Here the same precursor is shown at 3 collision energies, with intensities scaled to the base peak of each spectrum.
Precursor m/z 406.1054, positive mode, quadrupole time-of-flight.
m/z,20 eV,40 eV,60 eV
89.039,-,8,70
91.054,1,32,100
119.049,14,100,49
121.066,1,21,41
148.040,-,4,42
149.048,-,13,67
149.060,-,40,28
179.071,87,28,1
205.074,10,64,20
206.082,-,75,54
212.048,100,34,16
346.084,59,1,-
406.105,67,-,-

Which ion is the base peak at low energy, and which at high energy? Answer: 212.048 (C10H11ClNO2+) and 91.054 (C7H7+), respectively.
1. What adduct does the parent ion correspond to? [M+H]+
2. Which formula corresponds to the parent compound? C20H20ClNO6
3. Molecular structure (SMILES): c12cc(NC(=O)COc3ccc(CC(=O)OC)cc3)c(Cl)cc1OCCCO2
4. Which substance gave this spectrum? methyl 2-(4-{[(8-chloro-3,4-dihydro-2H-1,5-benzodioxepin-7-yl)carbamoyl]methoxy}phenyl)acetate
